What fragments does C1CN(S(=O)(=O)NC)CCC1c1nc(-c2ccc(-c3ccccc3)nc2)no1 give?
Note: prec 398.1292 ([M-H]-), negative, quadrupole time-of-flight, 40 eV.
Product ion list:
93.997 41, 109.008 28, 109.992 21, 121.007 14, 179.060 8, 194.072 21, 261.091 29, 305.142 100
CCS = 209.9
